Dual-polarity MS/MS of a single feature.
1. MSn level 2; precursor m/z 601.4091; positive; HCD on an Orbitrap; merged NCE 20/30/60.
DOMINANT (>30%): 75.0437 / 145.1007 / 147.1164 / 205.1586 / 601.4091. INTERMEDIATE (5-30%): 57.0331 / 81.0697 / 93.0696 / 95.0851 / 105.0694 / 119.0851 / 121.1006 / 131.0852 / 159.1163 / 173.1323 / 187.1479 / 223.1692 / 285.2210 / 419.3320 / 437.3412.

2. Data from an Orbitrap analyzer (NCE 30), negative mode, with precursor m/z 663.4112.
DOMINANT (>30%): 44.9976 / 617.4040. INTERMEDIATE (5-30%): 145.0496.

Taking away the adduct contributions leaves 618.4124 from 601.4091 as [M+H-H2O]+; 618.4130 from 663.4112 as [M+HCOO]-.
Q: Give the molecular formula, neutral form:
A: C36H58O8
Q: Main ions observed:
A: from the [M+H-H2O]+ precursor, 437.3412 C30H45O2+, 205.1586 C14H21O+, 147.1164 C11H15+, 145.1007 C11H13+, 75.0437 C3H7O2+
Q: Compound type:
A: Prenol lipids
Q: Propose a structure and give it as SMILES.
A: CC1OC(OC2CCC3(C)C(CCC4(C)C3C=CC35OCC6(CCC(C)(C)CC63)C(O)CC45C)C2(C)CO)C(O)C(O)C1O
